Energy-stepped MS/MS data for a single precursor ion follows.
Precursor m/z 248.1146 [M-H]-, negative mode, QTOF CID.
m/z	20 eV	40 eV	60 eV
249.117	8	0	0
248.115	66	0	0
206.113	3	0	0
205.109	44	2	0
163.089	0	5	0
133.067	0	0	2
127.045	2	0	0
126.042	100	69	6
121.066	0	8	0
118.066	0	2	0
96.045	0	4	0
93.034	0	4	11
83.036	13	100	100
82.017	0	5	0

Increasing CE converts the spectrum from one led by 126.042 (C3H4N5O-) to one led by 83.036 (C2H3N4-).
What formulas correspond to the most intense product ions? 205.109 C10H13N4O-, 126.042 C3H4N5O-, 93.034 C6H5O-, 83.036 C2H3N4-. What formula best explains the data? C11H15N5O2. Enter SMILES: NC(=O)c1[nH]nnc1NC(=O)CC1=CCCCC1.
